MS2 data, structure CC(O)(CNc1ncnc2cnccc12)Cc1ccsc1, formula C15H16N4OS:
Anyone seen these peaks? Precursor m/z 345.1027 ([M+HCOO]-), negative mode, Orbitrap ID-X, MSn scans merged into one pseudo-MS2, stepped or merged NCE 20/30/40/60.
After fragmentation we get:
299.0965  55 (C15H15N4OS-), 261.0539  6, 201.0779  100 (C10H9N4O-), 193.0284  23, 179.0128  13, 159.0675  45 (C8H7N4-), 145.0518  13 (C7H5N4-), 143.0364  20 (C7H3N4-), 132.0567  18 (C7H6N3-), 130.0411  5 (C7H4N3-), 118.0411  5, 103.0302  8
